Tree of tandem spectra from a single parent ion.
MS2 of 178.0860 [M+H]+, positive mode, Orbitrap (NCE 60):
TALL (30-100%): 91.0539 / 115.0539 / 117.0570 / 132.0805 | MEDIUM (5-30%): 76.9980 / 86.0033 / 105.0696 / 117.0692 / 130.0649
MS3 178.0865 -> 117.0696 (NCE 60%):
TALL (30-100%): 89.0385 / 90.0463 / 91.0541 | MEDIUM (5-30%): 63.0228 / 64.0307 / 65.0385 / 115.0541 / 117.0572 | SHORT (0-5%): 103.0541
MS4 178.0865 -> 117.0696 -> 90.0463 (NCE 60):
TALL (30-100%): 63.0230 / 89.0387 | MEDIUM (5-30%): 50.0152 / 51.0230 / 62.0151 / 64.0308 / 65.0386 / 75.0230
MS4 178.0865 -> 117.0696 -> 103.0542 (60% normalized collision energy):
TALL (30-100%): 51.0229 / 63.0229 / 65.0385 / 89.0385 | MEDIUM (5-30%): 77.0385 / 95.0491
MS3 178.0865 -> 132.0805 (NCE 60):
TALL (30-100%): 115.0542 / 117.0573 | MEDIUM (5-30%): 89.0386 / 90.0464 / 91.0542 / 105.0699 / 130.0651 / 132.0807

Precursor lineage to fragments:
C10H12NO2+ -(CH3NO2)-> C9H9+ -(C2H3)-> C7H6+
C10H12NO2+ -(CH3NO2)-> C9H9+ -(CH2)-> C8H7+
C10H12NO2+ -(CH2O2)-> C9H10N+
Q: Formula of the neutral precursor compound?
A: C10H11NO2
Q: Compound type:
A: Organic acids and derivatives > Carboxylic acids and derivatives
Q: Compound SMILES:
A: NC1(C(=O)O)Cc2ccccc2C1
